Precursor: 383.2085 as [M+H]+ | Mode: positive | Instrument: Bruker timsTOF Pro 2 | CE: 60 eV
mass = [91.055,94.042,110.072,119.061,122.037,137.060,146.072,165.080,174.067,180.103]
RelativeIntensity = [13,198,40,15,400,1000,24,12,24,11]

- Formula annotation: C21H26N4O3
- Structural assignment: CCOc1ccc(CN(CC)C(=O)c2cnc3cc(C)nn3c2C)cc1OC
